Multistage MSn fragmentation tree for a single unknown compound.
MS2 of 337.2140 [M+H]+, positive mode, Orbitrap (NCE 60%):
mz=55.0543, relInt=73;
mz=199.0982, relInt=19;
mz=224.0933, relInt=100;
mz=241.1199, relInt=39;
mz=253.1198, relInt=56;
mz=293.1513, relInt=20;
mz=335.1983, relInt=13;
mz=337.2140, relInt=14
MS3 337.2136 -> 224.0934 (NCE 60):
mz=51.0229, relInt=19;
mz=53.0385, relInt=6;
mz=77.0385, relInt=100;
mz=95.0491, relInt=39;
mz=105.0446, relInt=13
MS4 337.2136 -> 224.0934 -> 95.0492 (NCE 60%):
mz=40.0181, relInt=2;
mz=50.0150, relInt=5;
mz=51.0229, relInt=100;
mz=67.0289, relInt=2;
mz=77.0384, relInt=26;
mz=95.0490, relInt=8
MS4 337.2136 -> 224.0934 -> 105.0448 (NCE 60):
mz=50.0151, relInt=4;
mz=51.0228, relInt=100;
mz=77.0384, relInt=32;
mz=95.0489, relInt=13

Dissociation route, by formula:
C19H25N6+ -(C7H15N)-> C12H10N5+
FORMULA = C19H24N6
SMILES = CC1CC(C)CN(c2nc(Nc3ccccc3)c3cnn(C)c3n2)C1
NAME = 6-(3,5-dimethylpiperidin-1-yl)-1-methyl-N-phenyl-1H-pyrazolo(3,4-d)pyrimidin-4-amine
